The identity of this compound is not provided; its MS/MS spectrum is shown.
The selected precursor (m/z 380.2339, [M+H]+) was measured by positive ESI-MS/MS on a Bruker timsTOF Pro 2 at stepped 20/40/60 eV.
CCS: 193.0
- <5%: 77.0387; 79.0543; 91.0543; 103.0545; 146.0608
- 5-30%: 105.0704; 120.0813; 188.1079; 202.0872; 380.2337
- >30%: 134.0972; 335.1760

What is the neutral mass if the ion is [M+H]+? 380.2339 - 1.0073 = 379.2266 Da.
Got 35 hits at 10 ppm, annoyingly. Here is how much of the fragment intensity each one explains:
C14H31FN7O2P +1.4 ppm, 91%
C23H29N3O2 +1.7 ppm, 100%
C13H27F2N9O2 +2.8 ppm, 90%
C18H30ClN7 +4.0 ppm, 96%
C16H26FN9O +5.8 ppm, 96%
With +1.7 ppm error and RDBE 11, C23H29N3O2 fits the fragments better than the alternatives.
Working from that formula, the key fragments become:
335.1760 C21H23N2O2+, loss of dimethylamine or ethylamine (C2H7N)
202.0872 C12H12NO2+, loss of C11H18N2
188.1079 C12H14NO+, loss of C11H16N2O
134.0972 C9H12N+, loss of C14H18N2O2
120.0813 C8H10N+, loss of C15H20N2O2
105.0704 C8H9+, loss of C15H21N3O2
Substructures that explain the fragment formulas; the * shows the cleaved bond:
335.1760 *C(CNC(=O)C1CC(=O)N(c2cccc(C)c2C)C1)c1ccccc1
188.1079 *C1CC(=O)N(c2cccc(C)c2C)C1
134.0972 *C(c1ccccc1)N(C)C
105.0704 *c1cccc(C)c1C
Verdict: Cc1cccc(N2CC(C(=O)NCC(c3ccccc3)N(C)C)CC2=O)c1C (formula C23H29N3O2).
Any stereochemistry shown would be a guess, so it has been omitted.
